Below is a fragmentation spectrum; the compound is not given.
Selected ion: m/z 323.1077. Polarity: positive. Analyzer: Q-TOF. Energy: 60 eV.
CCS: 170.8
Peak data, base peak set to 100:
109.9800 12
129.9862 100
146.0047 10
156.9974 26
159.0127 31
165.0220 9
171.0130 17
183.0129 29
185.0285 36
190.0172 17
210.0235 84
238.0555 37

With [M+H]+ as the ion type, we get M = 323.1077 - 1.0073 = 322.1004.
Of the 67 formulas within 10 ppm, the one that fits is C15H16ClFN4O (+2.3 ppm, RDBE 9).
How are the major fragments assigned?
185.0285 C8H7ClFN2+, loss of C7H10N2O
183.0129 C8H5ClFN2+, loss of C7H12N2O
159.0127 C6H5ClFN2+, loss of C9H12N2O
156.9974 C6H3ClFN2+, loss of C9H14N2O
129.9862 C5H2ClFN+, loss of C10H15N3O
Explained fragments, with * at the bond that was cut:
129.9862 *c1ncc(Cl)cc1F
Answer: 5-chloro-2-[3-(5-cyclopropyl-1,2,4-oxadiazol-3-yl)piperidin-1-yl]-3-fluoropyridine; C15H16ClFN4O; Fc1cc(Cl)cnc1N1CCCC(c2noc(C3CC3)n2)C1
